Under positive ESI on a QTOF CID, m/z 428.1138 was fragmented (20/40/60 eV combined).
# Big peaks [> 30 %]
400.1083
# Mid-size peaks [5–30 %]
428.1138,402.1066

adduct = [M+Na]+
formula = C21H19N5O2S
neutral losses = N2 (nitrogen) to 400.1083
smiles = C#CCCC1(CCNC(=O)c2cnc3sc(Cc4ccccc4)cn3c2=O)N=N1
